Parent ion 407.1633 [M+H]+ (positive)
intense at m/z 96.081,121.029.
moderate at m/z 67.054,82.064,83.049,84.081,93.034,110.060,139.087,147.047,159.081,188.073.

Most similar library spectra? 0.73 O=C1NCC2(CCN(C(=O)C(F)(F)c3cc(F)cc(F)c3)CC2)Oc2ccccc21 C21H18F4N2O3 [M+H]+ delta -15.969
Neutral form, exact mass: 406.1562
Possible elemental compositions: C20H26N2O5S (-0.5 ppm), C14H27N6O4PS (+2.0 ppm), C13H24ClFN10S (-4.5 ppm), C18H31O6PS (-4.6 ppm), C16H32Cl2O7 (+8.7 ppm); 155 CHNOPSFCl formulas within 10 ppm
Top-ranked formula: C20H26N2O5S
Functional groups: amide; lactam; sulfone; benzene ring; piperidine
What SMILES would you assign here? CS(=O)(=O)CC1(CC(=O)N2CCC3(CC2)CNC(=O)c2ccccc2O3)CC1
Which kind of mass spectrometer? Bruker timsTOF Pro 2
CE: 60 eV
Collision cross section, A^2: 186.6
